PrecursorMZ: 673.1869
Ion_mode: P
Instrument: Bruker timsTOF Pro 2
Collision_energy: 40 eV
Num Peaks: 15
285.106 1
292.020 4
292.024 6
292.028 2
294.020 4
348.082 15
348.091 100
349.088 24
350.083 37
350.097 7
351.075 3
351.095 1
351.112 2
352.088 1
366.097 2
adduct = [2M+Na]+
neutral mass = 325.0993
formula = C15H17ClFN3O2
precursor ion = C30H34Cl2F2N6NaO4+
smiles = CC(NC(=O)c1ccc(Cl)cc1F)c1nc(C(C)(C)C)no1
